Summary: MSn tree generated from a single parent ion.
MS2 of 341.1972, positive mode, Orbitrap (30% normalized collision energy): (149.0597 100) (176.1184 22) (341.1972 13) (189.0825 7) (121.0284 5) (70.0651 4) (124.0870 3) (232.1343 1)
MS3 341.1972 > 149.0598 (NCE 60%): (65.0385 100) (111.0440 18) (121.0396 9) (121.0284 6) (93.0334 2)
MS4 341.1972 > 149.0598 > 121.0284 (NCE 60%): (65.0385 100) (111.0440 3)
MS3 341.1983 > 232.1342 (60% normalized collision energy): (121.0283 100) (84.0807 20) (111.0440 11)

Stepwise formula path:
C19H25N4O2+ -(C10H16N4)-> C9H9O2+ -(C2H4)-> C7H5O2+
C19H25N4O2+ -(C5H7N3)-> C14H18NO2+
adduct: [M+H]+
formula: C19H24N4O2
smiles: CCOc1ccc(C(=O)NC2CCCN(c3ccc(C)nn3)C2)cc1
